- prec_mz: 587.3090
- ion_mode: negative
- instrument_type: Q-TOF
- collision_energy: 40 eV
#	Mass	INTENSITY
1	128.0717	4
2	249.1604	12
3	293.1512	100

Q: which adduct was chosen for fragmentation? [2M-H]-. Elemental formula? C15H22N2O4. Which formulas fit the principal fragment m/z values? 293.1512 C15H21N2O4-, 249.1604 C14H21N2O2-, 128.0717 C6H10NO2-. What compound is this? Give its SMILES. Cc1noc(C)c1CC(C)C(=O)NC(C)(C(=O)O)C1CC1. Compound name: 2-cyclopropyl-2-{2-[(3,5-dimethyl-1,2-oxazol-4-yl)methyl]propanamido}propanoic acid.
